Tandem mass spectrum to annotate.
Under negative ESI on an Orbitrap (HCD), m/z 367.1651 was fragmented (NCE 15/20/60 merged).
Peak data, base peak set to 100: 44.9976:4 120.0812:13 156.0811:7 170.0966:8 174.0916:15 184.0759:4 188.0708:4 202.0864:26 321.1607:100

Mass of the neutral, [M+HCOO]- basis: 367.1651 - 44.9982 = 322.1669 Da
Mass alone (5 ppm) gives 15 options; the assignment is C20H22N2O2, error -3.8 ppm, RDBE 11.
Sub-formulas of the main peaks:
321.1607 C20H21N2O2-, loss of formic acid from the adduct (CH2O2)
202.0864 C12H12NO2-, loss of C9H11NO2
188.0708 C11H10NO2-, loss of C10H13NO2
174.0916 C11H12NO-, loss of C10H11NO3
170.0966 C12H12N-, loss of C9H11NO4
156.0811 C11H10N-, loss of C10H13NO4
120.0812 C8H10N-, loss of C13H13NO4
The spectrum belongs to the C20H22N2O2 compound Cc1cccc(C)c1NC(=O)C1CC(=O)N(Cc2ccccc2)C1.
